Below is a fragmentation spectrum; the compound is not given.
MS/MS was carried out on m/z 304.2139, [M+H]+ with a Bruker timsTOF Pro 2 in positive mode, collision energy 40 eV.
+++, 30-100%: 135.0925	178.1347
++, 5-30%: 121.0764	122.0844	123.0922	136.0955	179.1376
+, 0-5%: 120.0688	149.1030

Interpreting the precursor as [M+H]+ gives M = 304.2139 - 1.0073, i.e. 303.2066 Da.
Got 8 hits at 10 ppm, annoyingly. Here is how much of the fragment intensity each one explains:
C13H26FN5O2 -1.4 ppm, 11%
C16H25N5O +2.4 ppm, 90%
C14H30N3O2P -3.1 ppm, 9%
C13H29N5OS -8.8 ppm, 9%
Top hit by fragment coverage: C16H25N5O [+2.4 ppm, RDBE 7]
Diagnostic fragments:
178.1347 C10H16N3+, loss of C6H10N2O
135.0925 C8H11N2+, loss of C8H15N3O
123.0922 C7H11N2+, loss of C9H15N3O
122.0844 C7H10N2+, loss of C9H16N3O
121.0764 C7H9N2+, loss of C9H17N3O
120.0688 C7H8N2+, loss of C9H18N3O
Rough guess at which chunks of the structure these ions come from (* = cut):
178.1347 *C(C)NCC1CCCn2ccnc21
135.0925 *CC1CCCn2ccnc21
123.0922 *C1CCCn2ccnc21
122.0844 *C1CCCn2ccnc21
Record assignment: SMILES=CC(NCC1CCCn2ccnc21)c1nc(C(C)(C)C)no1; formula=C16H25N5O
Isomeric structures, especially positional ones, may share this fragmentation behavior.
